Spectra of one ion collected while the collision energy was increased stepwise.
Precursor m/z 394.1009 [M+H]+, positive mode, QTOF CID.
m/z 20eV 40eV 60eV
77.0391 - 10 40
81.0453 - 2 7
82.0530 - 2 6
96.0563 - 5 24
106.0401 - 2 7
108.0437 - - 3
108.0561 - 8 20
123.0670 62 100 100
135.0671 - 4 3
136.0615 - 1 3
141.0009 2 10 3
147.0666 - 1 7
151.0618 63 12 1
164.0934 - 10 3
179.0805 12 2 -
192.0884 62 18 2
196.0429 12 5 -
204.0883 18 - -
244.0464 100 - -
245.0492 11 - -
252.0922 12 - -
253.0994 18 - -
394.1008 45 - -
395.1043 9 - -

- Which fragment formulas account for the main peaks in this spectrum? 252.0922 C10H14N5OS+, 204.0883 C9H10N5O+, 196.0429 C9H10NO2S+, 192.0884 C8H10N5O+, 164.0934 C7H10N5+, 151.0618 C6H7N4O+, 141.0009 C6H5O2S+, 123.0670 C5H7N4+
- Formula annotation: C16H19N5O3S2
- Resolved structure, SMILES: n1(C)ccc(-c2noc(C(CCSC)NS(=O)(=O)c3ccccc3)n2)n1
